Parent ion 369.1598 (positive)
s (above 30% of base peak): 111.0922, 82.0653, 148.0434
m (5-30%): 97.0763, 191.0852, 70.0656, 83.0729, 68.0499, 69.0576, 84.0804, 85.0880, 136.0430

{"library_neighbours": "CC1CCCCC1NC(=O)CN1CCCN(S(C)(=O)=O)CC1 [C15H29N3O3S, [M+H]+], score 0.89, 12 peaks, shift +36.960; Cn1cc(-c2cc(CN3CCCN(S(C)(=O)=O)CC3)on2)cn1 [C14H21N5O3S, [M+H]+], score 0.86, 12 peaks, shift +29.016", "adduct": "[M+H]+", "candidate_formulas": "C17H20N8S (-1.7 ppm), C16H24N4O4S (+1.9 ppm), C19H20F4N2O (+3.7 ppm); 81 CHNOPSFCl formulas within 10 ppm", "formula": "C16H24N4O4S", "fragments": "148.0434 C5H10NO2S+; 111.0922 C6H11N2+; 97.0763 C5H9N2+; 82.0653 C5H8N+; 70.0656 C4H8N+", "groups": "amide; tertiary amine; sulfonamide; benzene ring", "smiles": "CNC(=O)c1cccc(NC(=O)CN2CCCN(S(C)(=O)=O)CC2)c1", "instrument": "Bruker timsTOF Pro 2", "collision_energy": "60 eV", "ccs": "187.9"}
